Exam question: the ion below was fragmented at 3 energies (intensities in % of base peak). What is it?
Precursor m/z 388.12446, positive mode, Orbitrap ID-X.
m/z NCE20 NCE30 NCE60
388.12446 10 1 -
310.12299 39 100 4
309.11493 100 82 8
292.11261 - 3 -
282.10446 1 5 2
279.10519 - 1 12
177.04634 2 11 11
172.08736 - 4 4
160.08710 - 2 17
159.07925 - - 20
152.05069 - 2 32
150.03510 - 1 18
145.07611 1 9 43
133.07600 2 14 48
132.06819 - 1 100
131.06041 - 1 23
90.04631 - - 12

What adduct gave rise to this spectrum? [M+H]+. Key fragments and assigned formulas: 310.12299 C17H15FN4O+, 309.11493 C17H14FN4O+, 279.10519 C16H12FN4+, 160.08710 C9H10N3+, 159.07925 C9H9N3+. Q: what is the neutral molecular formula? C18H18FN5O2S. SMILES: COc1cc(F)ccc1-c1ncnc(Nc2cccc(CS(C)(=N)=O)c2)n1. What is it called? Atuveciclib.
